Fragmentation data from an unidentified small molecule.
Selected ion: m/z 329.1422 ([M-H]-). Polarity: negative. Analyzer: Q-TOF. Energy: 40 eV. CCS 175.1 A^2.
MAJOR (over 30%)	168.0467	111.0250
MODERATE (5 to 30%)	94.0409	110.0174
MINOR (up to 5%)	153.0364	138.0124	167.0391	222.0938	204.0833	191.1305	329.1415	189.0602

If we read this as [M-H]-, the neutral should be 329.1422 + 1.0073 = 330.1495 Da.
Candidates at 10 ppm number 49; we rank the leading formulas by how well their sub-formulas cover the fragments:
C18H23N2O2P -0.7 ppm, 100%
C17H19FN4O2 +0.8 ppm, 100%
C20H18N4O +4.3 ppm, 100%
Fragment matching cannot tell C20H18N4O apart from C17H19FN4O2; the correct formula is C17H19FN4O2 (+0.8 ppm, RDBE 10).
Given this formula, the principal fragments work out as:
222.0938 C12H13FNO2-, loss of C5H5N3
168.0467 C8H7FNO2-, loss of C9H11N3
153.0364 C8H6FO2-, loss of C9H12N4
111.0250 C6H4FO-, loss of C11H14N4O
94.0409 C4H4N3-, loss of C13H14FNO2
Which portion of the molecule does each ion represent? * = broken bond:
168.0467 *N(C)C(=O)c1cc(F)ccc1O
111.0250 *c1cc(F)ccc1O
94.0409 *N(*)c1cccnn1
The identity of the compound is CN(C(=O)c1cc(F)ccc1O)C1CCCN(c2cccnn2)C1, formula C17H19FN4O2.
